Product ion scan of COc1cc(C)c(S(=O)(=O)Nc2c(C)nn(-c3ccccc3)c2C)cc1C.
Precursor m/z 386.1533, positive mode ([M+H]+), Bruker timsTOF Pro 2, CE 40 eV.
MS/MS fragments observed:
104.0498 31
105.0575 27
118.0657 188
145.0768 113
146.0844 95
169.0770 58 C11H9N2+
186.1034 999 C11H12N3+
256.0583 46
386.1546 29 C20H24N3O3S+
CCS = 193.5
